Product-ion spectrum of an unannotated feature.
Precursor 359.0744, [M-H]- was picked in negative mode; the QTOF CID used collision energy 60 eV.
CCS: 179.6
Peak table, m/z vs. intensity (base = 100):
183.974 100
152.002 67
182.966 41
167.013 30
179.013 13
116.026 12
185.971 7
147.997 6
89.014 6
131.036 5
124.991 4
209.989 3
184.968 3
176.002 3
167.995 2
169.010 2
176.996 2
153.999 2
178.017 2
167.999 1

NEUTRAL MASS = 360.0812
PRECURSOR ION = C17H16ClN4OS-
FRAGMENTS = 209.989 C8H5ClN3S-; 183.974 C6H3ClN3S-; 152.002 C6H3ClN3-; 147.997 C6H2N3S-; 116.026 C6H2N3-
FORMULA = C17H17ClN4OS
RDBE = 11
GROUPS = amide, thioether, benzene ring, pyridine, imidazole, aryl chloride
SMILES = CC(Sc1nc2cc(Cl)cnc2[nH]1)C(=O)NCCc1ccccc1
